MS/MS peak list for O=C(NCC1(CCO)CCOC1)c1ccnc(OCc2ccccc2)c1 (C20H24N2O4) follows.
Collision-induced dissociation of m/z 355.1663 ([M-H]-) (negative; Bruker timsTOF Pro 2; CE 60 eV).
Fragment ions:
picco 93.022 int. 100 "C5H3NO-"
picco 184.075 int. 9 "C12H10NO-"
picco 149.036 int. 8 "C7H5N2O2-"
picco 94.030 int. 8 "C5H4NO-"
picco 146.060 int. 3
picco 119.025 int. 3 "C6H3N2O-"
picco 110.061 int. 2 "C6H8NO-"
Ion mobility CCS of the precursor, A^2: 195.9
